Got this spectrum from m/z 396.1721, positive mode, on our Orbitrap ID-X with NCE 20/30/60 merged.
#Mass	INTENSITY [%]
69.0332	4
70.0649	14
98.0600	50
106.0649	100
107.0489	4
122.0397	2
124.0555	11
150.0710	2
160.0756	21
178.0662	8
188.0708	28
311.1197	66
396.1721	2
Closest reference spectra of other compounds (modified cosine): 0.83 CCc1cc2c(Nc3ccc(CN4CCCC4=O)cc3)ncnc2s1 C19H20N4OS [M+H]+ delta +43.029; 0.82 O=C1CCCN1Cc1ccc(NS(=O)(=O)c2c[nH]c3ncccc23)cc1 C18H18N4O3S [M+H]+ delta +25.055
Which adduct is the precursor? [M+H]+
Neutral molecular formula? C22H22FN3O3
Peak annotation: 311.1197 C18H16FN2O2+; 188.0708 C11H10NO2+; 178.0662 C10H9FNO+; 160.0756 C10H10NO+; 124.0555 C7H7FN+; 106.0649 C7H8N+; 98.0600 C5H8NO+; 70.0649 C4H8N+
Rings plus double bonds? 13
Annotated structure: O=C(Nc1ccc(CN2CCCC2=O)cc1)C1CC(=O)N(c2ccccc2F)C1
